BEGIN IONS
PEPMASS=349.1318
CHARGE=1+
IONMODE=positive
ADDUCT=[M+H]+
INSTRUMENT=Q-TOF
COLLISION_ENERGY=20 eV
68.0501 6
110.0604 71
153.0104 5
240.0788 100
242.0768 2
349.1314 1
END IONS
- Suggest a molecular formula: C18H21ClN2O3
- Assigned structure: Cc1noc(C)c1COC1CCN(C(=O)c2cccc(Cl)c2C)C1
